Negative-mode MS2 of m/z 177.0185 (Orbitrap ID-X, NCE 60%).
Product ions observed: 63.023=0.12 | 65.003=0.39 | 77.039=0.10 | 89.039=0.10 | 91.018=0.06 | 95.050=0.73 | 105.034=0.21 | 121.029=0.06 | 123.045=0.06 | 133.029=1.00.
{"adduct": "[M-H]-", "neutral_mass": "178.0266", "formula": "C9H6O4", "rdbe": "7", "groups": "carboxylic acid; phenol; benzene ring; furan", "smiles": "O=C(O)c1coc2cccc(O)c12", "name": "4-hydroxybenzofuran-3-carboxylic Acid"}
